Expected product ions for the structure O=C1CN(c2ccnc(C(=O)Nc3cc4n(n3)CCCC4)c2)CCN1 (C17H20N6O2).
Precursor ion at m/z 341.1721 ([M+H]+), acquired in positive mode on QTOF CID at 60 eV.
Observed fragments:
less abundant, 5-30%	78.0344 [C5H4N+] / 80.0501 [C5H6N+] / 93.0452 [C5H5N2+] / 94.0657 / 99.0557 [C4H7N2O+] / 105.0453 [C6H5N2+] / 107.0609 [C6H7N2+] / 122.0726 [C6H8N3+] / 131.0606 [C8H7N2+] / 135.0559 [C7H7N2O+] / 146.0716 [C8H8N3+] / 149.0712 [C8H9N2O+] / 158.0715 [C9H8N3+] / 159.0786 / 194.0932 / 323.1628 [C17H19N6O+]
abundant, >30%	119.0609 [C7H7N2+] / 121.0761 [C7H9N2+] / 148.0874 [C8H10N3+] / 176.0823 [C9H10N3O+]
Ion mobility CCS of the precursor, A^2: 189.8
